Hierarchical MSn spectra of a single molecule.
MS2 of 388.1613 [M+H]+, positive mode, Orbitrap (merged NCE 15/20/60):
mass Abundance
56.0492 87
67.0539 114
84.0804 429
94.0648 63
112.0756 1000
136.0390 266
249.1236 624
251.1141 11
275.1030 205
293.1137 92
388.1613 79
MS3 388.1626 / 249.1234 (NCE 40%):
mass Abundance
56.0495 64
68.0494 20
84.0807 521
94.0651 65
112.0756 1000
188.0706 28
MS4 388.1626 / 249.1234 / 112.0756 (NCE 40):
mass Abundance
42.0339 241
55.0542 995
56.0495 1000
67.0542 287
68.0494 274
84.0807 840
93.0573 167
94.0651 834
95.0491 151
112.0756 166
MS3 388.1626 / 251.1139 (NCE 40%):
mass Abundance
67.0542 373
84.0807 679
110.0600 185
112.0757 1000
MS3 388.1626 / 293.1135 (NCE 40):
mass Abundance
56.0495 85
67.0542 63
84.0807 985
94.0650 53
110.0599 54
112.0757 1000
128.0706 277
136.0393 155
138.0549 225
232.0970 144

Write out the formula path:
C18H22N5O5+, minus C5H5N3O2 gives C13H17N2O3+, minus C7H7NO2 gives C6H10NO+
C18H22N5O5+, minus C7H7NO2 gives C11H15N4O3+
Question: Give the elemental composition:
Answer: C18H21N5O5
Question: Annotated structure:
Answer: Cc1noc(CNC(=O)N2CCC(C(=O)Nc3ccc4c(c3)OCO4)CC2)n1
